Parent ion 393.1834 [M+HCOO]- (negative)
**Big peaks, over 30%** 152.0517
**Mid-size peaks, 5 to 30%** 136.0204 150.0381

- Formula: C19H25FN2O3
- Report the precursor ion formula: C20H26FN2O5-
- Assign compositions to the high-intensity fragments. 152.0517 C8H7FNO-, 136.0204 C7H3FNO-
- Report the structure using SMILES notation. CC(CC(=O)N1CCOc2ccc(F)cc21)NC(=O)C1CCCCC1
- Name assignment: N-[4-(6-fluoro-3,4-dihydro-2H-1,4-benzoxazin-4-yl)-4-oxobutan-2-yl]cyclohexanecarboxamide
- Which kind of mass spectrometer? Bruker timsTOF Pro 2
- CE: stepped 20/40/60 eV
- Collision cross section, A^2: 193.3
